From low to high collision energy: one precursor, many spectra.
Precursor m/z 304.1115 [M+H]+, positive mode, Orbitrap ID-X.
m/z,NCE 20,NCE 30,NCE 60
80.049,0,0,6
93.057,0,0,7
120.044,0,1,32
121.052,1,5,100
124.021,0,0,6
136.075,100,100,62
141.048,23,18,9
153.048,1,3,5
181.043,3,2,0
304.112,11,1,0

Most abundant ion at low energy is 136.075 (C8H10NO+); at high energy it is 121.052 (C7H7NO+).
Q: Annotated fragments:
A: 141.048 C6H9N2S+, 136.075 C8H10NO+, 121.052 C7H7NO+, 120.044 C7H6NO+
Q: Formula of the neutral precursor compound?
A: C15H17N3O2S
Q: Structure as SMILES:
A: COc1ccccc1NCC(=O)NN=Cc1sccc1C
